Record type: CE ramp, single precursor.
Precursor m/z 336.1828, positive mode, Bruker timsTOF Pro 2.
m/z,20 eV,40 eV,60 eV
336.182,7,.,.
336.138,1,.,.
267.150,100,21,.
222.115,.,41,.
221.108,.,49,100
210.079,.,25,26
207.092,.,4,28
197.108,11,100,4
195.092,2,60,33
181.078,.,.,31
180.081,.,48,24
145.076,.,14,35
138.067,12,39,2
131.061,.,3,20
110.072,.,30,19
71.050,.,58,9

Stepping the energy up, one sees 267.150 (C17H19N2O+) lose its lead to 221.108 (C15H13N2+).
Note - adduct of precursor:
[M+H]+
Product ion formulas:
267.150 C17H19N2O+, 222.115 C15H14N2+, 221.108 C15H13N2+, 207.092 C14H11N2+, 197.108 C13H13N2+, 195.092 C13H11N2+, 181.078 C12H9N2+, 180.081 C13H10N+
What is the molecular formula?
C19H21N5O
Deduced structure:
CN(c1ccccc1)c1ccccc1NC(=O)CCCn1cncn1
